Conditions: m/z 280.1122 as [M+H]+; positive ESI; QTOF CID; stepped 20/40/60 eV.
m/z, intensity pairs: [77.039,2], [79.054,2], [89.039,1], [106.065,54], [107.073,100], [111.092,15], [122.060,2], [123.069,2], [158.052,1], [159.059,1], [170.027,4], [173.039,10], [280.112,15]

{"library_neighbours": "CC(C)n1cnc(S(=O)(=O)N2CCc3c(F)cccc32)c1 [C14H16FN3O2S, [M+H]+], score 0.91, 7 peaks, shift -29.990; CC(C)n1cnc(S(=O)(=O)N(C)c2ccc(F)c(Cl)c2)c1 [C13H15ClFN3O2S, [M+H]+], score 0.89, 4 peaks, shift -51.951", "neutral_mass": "279.1041", "candidate_formulas": "C21H13N (+0.4 ppm), C13H17N3O2S (+2.8 ppm), C12H19ClFNO3 (+4.2 ppm), C8H18ClN7S (+5.8 ppm), C15H15F2NO2 (-7.7 ppm); 24 CHNOPSFCl formulas within 10 ppm", "formula": "C13H17N3O2S", "rdbe": "7", "smiles": "CCCn1cnc(S(=O)(=O)Nc2cccc(C)c2)c1"}
